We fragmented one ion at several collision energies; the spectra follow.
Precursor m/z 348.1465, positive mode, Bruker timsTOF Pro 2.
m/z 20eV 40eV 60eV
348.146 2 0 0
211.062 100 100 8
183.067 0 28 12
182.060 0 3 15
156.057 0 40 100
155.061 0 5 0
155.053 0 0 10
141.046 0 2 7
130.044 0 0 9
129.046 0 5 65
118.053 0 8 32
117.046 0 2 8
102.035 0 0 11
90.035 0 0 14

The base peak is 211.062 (C11H7N4O+) when the collision energy is low and 156.057 (C9H6N3+) when it is high.
{"adduct": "[M+H]+", "fragments": "211.062 C11H7N4O+; 183.067 C10H7N4+; 156.057 C9H6N3+; 102.035 C7H4N+; 90.035 C6H4N+", "formula": "C19H17N5O2", "smiles": "COc1ccc(C)cc1NC(=O)c1ccc(-n2ncc(C#N)c2N)cc1"}
